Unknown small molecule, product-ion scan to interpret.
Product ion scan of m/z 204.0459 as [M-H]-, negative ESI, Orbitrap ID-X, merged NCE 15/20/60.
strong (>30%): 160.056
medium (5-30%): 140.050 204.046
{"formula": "C11H8FNO2", "smiles": "Cc1cc(C(=O)O)c2ccc(F)cc2n1"}
